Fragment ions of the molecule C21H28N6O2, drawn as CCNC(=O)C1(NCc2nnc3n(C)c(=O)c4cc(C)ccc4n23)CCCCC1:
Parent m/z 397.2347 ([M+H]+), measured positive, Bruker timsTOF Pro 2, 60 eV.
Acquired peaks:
abundant (> 30 %): 98.097 [C6H12N+]; 158.061; 215.094 [C11H11N4O+]; 130.066; 227.094 [C12H11N4O+] | less abundant (5–30 %): 199.087; 144.046; 159.060; 184.064; 103.055; 146.061; 200.070
